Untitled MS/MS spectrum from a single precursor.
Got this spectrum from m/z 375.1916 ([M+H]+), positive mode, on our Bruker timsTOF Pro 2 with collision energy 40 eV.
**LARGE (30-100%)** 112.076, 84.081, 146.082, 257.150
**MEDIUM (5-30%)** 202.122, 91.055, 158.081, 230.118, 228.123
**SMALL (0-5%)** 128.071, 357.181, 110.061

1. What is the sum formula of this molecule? C20H26N2O5
2. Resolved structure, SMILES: O=C(Cc1ccccc1)N1CCCC(C(=O)N2CCC(O)(C(=O)O)CC2)C1
